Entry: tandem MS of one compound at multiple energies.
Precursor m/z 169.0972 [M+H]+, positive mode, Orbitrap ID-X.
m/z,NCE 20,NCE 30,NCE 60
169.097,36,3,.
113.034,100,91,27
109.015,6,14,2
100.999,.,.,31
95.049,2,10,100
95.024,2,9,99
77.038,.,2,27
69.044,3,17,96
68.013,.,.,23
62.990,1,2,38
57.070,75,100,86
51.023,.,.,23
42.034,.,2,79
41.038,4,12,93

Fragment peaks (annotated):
113.034 C4H5N2O2+; 95.024 C4H3N2O+; 69.044 C3H5N2+; 57.070 C4H9+; 41.038 C3H5+
Molecular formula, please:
C8H12N2O2
Enter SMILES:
CC(C)Cn1cc(C(=O)O)cn1
Identity:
1-Isobutyl-1H-pyrazole-4-carboxylic acid
